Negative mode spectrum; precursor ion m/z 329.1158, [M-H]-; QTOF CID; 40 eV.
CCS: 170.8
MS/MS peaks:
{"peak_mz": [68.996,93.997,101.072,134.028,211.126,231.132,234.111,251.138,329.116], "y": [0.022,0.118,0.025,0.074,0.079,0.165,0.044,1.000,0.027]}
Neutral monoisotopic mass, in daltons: 330.1225
State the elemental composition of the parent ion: C12H20F3N2O3S-
What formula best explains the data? C12H21F3N2O3S
Identify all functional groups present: amide, sulfonamide, trifluoromethyl
Proposed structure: CC(C)(NS(C)(=O)=O)C(=O)NC1CCC(C(F)(F)F)CC1
What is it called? 2-methanesulfonamido-2-methyl-N-[4-(trifluoromethyl)cyclohexyl]propanamide
